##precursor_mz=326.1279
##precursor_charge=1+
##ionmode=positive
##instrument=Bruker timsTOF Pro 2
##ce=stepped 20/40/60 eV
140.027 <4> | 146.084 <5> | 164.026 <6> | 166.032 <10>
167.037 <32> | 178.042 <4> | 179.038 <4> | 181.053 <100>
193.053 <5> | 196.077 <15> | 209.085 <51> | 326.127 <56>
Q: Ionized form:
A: [M+H]+
Q: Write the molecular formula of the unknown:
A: C15H20ClN3O3
Q: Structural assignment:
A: COC(=O)CNC(=O)CN1CCCN(C)c2ccc(Cl)cc21
